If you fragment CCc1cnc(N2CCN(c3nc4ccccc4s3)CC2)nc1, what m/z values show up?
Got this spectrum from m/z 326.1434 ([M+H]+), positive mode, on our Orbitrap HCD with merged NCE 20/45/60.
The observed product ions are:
108.081,3
109.011,3
123.092,3
125.071,3
135.079,6 "C7H9N3+"
136.022,6 "C7H6NS+"
150.037,9
150.103,71 "C8H12N3+"
161.095,3 "C9H11N3+"
176.118,14 "C10H14N3+"
177.048,40 "C9H9N2S+"
203.064,2 "C11H11N2S+"
326.143,100 "C17H20N5S+"
